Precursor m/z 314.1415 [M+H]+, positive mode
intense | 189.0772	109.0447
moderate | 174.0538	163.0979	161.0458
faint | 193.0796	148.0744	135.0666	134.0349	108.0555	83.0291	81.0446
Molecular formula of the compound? C16H16FN5O. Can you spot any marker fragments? 109.0447 = fluorobenzyl. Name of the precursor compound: 3-{2-ETHYL-[1,2,4]TRIAZOLO[1,5-A]PYRIDIN-8-YL}-1-[(4-FLUOROPHENYL)METHYL]UREA. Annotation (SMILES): CCc1nc2c(NC(=O)NCc3ccc(F)cc3)cccn2n1. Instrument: Orbitrap ID-X. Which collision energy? NCE 60%.
